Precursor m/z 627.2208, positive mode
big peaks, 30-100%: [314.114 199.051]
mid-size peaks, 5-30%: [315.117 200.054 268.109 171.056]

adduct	[2M+H]+
neutral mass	313.1063
formula	C16H15N3O4
groups	carboxylic acid; amide; benzene ring; pyrrolidine
smiles	O=C(O)C1CCCN1C(=O)c1cccc(Oc2cnccn2)c1
instrument	Bruker timsTOF Pro 2
collision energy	stepped 20/40/60 eV
ccs	238.9
